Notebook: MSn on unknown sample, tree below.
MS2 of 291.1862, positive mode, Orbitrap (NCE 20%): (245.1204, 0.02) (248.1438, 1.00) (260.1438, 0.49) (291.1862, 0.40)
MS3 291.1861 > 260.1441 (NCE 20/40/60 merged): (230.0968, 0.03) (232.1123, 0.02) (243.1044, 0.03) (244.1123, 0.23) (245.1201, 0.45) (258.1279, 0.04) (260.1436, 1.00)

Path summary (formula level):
C20H23N2+ -(CH5N)-> C19H18N+
ADDUCT: [M+H]+
FORMULA: C20H22N2
SMILES: CN1CCC(=C2c3ccccc3CCc3cccnc32)CC1
NAME: Azatadine
